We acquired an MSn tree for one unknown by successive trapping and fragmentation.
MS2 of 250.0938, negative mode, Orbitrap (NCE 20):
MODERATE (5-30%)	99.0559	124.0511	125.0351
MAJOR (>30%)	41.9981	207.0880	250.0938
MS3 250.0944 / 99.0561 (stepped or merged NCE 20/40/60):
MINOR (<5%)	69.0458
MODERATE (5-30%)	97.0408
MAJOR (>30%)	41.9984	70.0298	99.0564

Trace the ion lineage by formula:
C10H12N5O3-, minus C6H5N3O2 gives C4H7N2O-
The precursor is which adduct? [M-H]-. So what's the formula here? C10H13N5O3. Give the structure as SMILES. COc1nccc(NC(=O)N2CCNC(=O)C2)n1.
